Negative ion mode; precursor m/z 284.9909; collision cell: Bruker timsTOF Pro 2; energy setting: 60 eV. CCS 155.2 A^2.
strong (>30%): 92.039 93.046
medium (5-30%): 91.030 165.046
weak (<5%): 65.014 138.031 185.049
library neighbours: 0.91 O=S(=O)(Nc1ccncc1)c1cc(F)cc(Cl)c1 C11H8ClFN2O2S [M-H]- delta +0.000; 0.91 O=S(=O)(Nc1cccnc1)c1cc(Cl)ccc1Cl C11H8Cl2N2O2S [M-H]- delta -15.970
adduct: [M-H]-
neutral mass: 285.9979
candidate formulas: C11H8ClFN2O2S (+1.0 ppm), C9H4F2N4O3S (+3.4 ppm), C9H7FN4O2S2 (-4.4 ppm), C6H11ClN4O3S2 (+7.2 ppm); 59 CHNOPSFCl formulas within 10 ppm
formula: C11H8ClFN2O2S
precursor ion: C11H7ClFN2O2S-
smiles: O=S(=O)(Nc1ccncc1)c1cccc(Cl)c1F
